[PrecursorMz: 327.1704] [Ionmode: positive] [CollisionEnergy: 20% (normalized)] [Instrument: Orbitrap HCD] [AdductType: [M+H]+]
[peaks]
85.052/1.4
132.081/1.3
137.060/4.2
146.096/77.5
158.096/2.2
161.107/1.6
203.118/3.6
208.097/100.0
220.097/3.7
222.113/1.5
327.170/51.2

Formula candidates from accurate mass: C19H22N2O3 (+0.2 ppm), C15H26F3O2P (+2.7 ppm), C14H23ClN6O (+2.9 ppm), C17H27O4P (-4.8 ppm); 20 CHNOPSFCl formulas within 5 ppm
State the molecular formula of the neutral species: C19H22N2O3
Enter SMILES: COc1cccc(OCC(=O)N2CCN(C)c3ccccc3C2)c1
